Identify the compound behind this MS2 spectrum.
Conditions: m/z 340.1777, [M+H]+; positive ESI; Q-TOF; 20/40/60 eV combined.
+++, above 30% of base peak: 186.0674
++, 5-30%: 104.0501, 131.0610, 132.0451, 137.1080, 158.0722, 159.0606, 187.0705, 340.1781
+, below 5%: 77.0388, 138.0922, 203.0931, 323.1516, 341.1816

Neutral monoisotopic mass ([M+H]+): 340.1777 - 1.0073 = 339.1704 Da
formula_candidates=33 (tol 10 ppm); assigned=C18H21N5O2; error=+2.6 ppm; rdbe=11
With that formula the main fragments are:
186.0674 C10H8N3O+, loss of C8H14N2O
158.0722 C9H8N3+, loss of C9H14N2O2
137.1080 C8H13N2+, loss of C10H9N3O2
132.0451 C8H6NO+, loss of C10H16N4O
104.0501 C7H6N+, loss of C11H16N4O2
Interpreted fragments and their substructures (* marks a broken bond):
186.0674 *C(=O)c1ccc(-n2cncn2)cc1C
158.0722 *c1ccc(-n2cncn2)cc1C
132.0451 *NC(=O)c1ccc(*)cc1C
Formula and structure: C18H21N5O2; Cc1cc(-n2cncn2)ccc1C(=O)NC1CCC(=O)NC1C1CC1
